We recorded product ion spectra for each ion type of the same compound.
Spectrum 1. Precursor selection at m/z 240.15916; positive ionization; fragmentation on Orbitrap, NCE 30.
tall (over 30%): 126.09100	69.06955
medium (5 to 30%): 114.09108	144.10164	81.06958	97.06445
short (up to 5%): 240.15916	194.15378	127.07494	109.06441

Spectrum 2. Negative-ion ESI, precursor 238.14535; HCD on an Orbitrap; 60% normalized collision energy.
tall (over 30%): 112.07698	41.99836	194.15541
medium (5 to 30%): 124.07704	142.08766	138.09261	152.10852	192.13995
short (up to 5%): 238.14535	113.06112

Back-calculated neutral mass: 239.1519 from 240.15916 as [M+H]+, 239.1526 from 238.14535 as [M-H]-.
formula	C13H21NO3
fragments	from the [M+H]+ precursor, 144.10164 C7H14NO2+, 126.09100 C7H12NO+, 114.09108 C6H12NO+, 81.06958 C6H9+, 69.06955 C5H9+
smiles	O=C(O)C1CCC(NC(=O)C2CCCC2)CC1
